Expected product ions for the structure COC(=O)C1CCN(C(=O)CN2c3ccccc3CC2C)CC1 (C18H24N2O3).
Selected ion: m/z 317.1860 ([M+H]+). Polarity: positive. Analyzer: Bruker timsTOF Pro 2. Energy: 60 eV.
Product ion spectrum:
m/z 146.097=92, 144.081=11, 131.073=94, 130.066=100, 129.070=9, 128.063=7, 118.066=66, 117.058=70, 106.066=12, 105.071=5, 91.055=16, 77.039=5
